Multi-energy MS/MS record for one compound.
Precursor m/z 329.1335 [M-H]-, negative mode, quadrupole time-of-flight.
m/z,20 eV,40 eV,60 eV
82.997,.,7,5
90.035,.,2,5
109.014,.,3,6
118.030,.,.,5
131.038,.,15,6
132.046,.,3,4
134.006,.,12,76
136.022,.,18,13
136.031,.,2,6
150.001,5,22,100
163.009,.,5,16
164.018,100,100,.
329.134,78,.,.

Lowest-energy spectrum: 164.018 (C8H6NOS-) on top. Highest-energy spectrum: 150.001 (C7H4NOS-) on top.
1. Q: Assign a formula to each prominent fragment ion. 164.018 C8H6NOS-, 163.009 C8H5NOS-, 150.001 C7H4NOS-, 136.022 C7H6NS-, 134.006 C7H4NS-
2. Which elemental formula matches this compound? C18H22N2O2S
3. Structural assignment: CC(NC(=O)Cn1ccc(=O)c2sccc21)C1CC2CCC1C2
